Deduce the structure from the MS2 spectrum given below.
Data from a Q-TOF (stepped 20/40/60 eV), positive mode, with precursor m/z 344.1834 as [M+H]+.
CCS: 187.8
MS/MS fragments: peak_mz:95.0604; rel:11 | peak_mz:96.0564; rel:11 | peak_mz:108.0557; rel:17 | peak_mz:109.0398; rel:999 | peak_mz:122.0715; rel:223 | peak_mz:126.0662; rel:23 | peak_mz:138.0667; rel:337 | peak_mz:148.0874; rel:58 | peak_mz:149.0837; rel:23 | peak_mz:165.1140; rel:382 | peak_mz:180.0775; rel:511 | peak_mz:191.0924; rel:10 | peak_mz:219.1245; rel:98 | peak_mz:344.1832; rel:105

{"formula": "C16H21N7O2", "smiles": "Cc1cc(C(=O)NCCC(=O)N2CCN(c3ncccn3)CC2)[nH]n1"}
